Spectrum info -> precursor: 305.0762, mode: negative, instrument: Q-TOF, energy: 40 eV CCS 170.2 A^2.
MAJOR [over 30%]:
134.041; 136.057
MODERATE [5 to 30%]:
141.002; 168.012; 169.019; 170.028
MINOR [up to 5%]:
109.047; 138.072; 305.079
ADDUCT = [M-H]-
FORMULA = C15H15FN2O2S
SMILES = NS(=O)(=O)c1ccccc1CN1CCc2c(F)cccc21
